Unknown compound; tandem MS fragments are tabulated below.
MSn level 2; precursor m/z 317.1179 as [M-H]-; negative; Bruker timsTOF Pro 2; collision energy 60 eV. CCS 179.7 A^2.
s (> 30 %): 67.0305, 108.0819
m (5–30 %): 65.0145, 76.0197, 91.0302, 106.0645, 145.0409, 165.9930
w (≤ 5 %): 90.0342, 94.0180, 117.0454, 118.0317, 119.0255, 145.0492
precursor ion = C16H18ClN4O-
fragments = 145.0409 C8H5N2O-, 108.0819 C7H10N-, 106.0645 C7H8N-, 67.0305 C3H3N2-, 65.0145 C3HN2-
formula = C16H19ClN4O
rdbe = 9
smiles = CC(NC(=O)c1ccnn1C1CCCC1)c1ccc(Cl)cn1
name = N-[(1S)-1-(5-chloropyridin-2-yl)ethyl]-1-cyclopentyl-1H-pyrazole-5-carboxamide
